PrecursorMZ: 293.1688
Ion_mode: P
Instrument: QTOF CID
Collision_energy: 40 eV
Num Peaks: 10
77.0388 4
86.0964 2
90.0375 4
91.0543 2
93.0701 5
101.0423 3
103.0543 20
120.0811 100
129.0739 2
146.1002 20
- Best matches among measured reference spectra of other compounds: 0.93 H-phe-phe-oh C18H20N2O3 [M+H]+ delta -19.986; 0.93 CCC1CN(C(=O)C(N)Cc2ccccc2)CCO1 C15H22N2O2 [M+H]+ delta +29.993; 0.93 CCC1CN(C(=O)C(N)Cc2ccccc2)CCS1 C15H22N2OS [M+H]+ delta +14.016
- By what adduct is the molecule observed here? [M+H]+
- State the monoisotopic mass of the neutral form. 292.1609
- Candidate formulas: C16H24N2OS (+2.0 ppm), C11H19F3N6 (-2.8 ppm), C16H21FN2O2 (+9.6 ppm); 19 CHNOPSFCl formulas within 10 ppm
- Determine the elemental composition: C16H24N2OS
- Diagnostic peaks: 120.0811 = phenylalanine immonium; 91.0543 = benzyl/tropylium; 77.0388 = phenyl
- Which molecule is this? 2-amino-3-phenyl-1-[2-(propan-2-yl)thiomorpholin-4-yl]propan-1-one
- SMILES: CC(C)C1CN(C(=O)C(N)Cc2ccccc2)CCS1
